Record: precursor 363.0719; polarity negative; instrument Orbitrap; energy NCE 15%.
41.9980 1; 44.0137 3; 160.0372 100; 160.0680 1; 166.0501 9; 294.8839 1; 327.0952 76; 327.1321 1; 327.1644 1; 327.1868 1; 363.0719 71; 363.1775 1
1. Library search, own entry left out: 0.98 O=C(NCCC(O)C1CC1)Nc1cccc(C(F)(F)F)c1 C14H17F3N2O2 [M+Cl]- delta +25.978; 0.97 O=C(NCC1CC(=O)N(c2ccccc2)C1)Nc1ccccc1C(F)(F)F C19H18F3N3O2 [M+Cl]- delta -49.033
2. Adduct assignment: [M+Cl]-
3. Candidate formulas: C12H22ClFN2O3S (+0.4 ppm), C13H20N4O2S2 (-0.8 ppm), C19H18FO2P (-1.1 ppm), C15H15F3N2O3 (-3.0 ppm); 36 CHNOPSFCl formulas within 5 ppm
4. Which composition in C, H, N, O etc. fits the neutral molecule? C15H15F3N2O3
5. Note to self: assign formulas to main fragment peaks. 327.0952 C15H14F3N2O3-; 166.0501 C8H8NO3-; 160.0372 C7H5F3N-
6. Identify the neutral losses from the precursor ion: ClH (hydrogen chloride) to 327.0952
7. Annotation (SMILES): O=C(NCCC(O)c1ccco1)Nc1ccc(C(F)(F)F)cc1
